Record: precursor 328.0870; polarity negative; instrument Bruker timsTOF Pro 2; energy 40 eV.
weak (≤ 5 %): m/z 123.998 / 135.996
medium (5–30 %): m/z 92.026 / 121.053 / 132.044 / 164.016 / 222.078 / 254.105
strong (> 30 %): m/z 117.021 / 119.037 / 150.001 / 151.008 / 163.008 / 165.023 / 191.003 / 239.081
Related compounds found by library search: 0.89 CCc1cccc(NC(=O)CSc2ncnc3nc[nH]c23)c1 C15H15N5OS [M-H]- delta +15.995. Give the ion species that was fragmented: [M-H]-. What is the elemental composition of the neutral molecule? C15H15N5O2S. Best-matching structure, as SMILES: c12nc[nH]c1ncnc2SCC(=O)Nc1cc(C)ccc1OC. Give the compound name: N-(2-methoxy-5-methylphenyl)-2-(9H-purin-6-ylsulfanyl)acetamide.
